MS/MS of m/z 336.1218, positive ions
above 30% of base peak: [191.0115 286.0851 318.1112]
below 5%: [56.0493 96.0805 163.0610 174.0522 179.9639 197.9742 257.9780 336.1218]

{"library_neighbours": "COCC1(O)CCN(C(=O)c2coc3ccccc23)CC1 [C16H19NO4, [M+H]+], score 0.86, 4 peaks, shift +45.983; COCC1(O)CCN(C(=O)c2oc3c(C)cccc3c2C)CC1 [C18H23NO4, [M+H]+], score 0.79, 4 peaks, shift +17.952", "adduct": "[M+H]+", "candidate_formulas": "C15H17F4NO3 (+0.2 ppm), C15H26ClNOS2 (+0.3 ppm), C10H15F2N7O4 (-2.5 ppm); 37 CHNOPSFCl formulas within 5 ppm", "formula": "C15H17F4NO3", "name": "1-[2-fluoro-5-(trifluoromethyl)benzoyl]-4-(methoxymethyl)piperidin-4-ol", "smiles": "COCC1(O)CCN(C(=O)c2cc(C(F)(F)F)ccc2F)CC1", "instrument": "Orbitrap ID-X", "collision_energy": "20% (normalized)"}
